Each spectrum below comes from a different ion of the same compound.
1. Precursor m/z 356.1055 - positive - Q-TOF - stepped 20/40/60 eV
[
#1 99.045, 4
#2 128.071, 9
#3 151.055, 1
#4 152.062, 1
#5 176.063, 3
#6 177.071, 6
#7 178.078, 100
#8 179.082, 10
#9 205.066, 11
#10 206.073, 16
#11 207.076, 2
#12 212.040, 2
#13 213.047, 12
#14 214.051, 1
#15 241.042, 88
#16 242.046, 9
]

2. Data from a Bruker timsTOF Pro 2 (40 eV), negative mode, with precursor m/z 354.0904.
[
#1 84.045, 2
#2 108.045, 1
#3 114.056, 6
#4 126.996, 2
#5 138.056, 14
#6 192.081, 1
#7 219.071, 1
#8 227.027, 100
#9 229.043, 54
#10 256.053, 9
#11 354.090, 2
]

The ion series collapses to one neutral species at 355.0982 from 356.1055 as [M+H]+, 355.0977 from 354.0904 as [M-H]-.
{"formula": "C20H18ClNO3", "fragments": "from the [M+H]+ precursor, 241.042 C15H10ClO+; 213.047 C14H10Cl+; 206.073 C12H13ClN+; 205.066 C15H9O+; 178.078 C14H10+", "smiles": "O=C(NCc1oc2ccc(Cl)cc2c1-c1ccccc1)C1CCOC1"}
